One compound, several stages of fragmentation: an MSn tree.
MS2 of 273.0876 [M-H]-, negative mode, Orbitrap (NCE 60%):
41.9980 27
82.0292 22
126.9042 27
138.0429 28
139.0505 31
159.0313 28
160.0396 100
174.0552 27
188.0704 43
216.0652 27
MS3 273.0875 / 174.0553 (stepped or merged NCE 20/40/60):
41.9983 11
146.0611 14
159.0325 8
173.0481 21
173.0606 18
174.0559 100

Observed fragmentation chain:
C14H13N2O4-, minus C4H5NO2 gives C10H8NO2-
Q: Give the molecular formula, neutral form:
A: C14H14N2O4
Q: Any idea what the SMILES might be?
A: CN1C(=O)CCC(N2Cc3ccc(O)cc3C2=O)C1=O
Q: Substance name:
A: 3-(6-Hydroxy-1-oxoisoindolin-2-yl)-1-methylpiperidine-2,6-dione
